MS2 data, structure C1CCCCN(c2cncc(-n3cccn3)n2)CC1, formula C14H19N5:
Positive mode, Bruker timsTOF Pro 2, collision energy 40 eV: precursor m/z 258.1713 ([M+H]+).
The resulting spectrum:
m/z	I
81.045	0.23
93.045	1.00
95.063	0.14
108.057	0.24
110.097	0.10
112.113	0.42
120.056	0.43
122.072	0.25
134.070	0.12
136.112	0.13
147.067	0.56
162.079	0.17
163.124	0.17
174.079	0.34
190.134	0.16
258.172	0.55
